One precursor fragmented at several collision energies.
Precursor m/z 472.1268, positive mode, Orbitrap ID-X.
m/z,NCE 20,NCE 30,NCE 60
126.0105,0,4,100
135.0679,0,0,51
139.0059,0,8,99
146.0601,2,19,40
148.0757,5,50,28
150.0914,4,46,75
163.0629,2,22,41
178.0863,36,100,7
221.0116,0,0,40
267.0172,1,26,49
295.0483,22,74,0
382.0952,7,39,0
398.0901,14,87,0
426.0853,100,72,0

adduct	[M+H]+
fragments	426.0853 C21H17ClN3O5+, 398.0901 C20H17ClN3O4+, 382.0952 C20H17ClN3O3+, 295.0483 C13H12ClN2O4+, 267.0172 C11H8ClN2O4+, 221.0116 C10H6ClN2O2+, 178.0863 C10H12NO2+, 150.0914 C9H12NO+
formula	C23H22ClN3O6
smiles	O=c1cc(OCC(=O)Nc2cc(C)ccc2OC)c(C(=O)OCC)nn1-c1ccccc1Cl
